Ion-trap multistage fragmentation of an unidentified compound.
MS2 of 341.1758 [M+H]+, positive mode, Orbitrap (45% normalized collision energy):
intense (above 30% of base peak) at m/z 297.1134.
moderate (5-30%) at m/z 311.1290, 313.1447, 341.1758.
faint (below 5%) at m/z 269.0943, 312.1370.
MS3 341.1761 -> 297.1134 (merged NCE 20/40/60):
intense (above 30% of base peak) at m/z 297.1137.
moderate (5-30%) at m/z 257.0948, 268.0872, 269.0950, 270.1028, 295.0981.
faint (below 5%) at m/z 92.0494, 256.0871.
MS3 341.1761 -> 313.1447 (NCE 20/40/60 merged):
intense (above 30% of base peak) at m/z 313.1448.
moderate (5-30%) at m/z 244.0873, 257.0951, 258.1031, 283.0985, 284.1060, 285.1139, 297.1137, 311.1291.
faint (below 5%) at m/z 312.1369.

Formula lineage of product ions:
C22H21N4+ -(C3H8)-> C19H13N4+
C22H21N4+ -(C2H4)-> C20H17N4+
From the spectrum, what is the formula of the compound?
C22H20N4
Propose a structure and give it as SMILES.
CCN(CC)c1cc(-c2ccccc2)c(C#N)c2nc3ccccc3n12
